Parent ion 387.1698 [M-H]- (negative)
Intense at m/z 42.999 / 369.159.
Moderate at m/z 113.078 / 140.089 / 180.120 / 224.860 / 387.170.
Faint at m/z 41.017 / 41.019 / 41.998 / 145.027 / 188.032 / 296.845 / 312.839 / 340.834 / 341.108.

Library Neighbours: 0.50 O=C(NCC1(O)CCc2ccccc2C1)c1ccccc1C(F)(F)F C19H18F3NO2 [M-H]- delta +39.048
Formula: C17H24BF3N2O4
Neutral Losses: H2O (water) to 369.159
Smiles: CC(C)CC(NC(=O)C(C)(C)NC(=O)c1ccccc1C(F)(F)F)B(O)O
Instrument: Orbitrap ID-X, MSn scans merged into one pseudo-MS2
Collision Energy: merged NCE 15/20/40/60
